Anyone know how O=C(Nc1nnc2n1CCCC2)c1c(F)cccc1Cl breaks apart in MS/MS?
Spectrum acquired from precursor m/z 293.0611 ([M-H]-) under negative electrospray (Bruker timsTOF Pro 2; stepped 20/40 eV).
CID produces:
- above 30% of base peak: 245.0232 [C11H6ClN4O-] / 273.0533 [C13H10ClN4O-] / 128.9916 [C6H3ClF-]
- 5-30%: 128.9887 / 245.0296 / 293.0607 [C13H11ClFN4O-]
- below 5%: 135.0315 [C5H3N4O-]
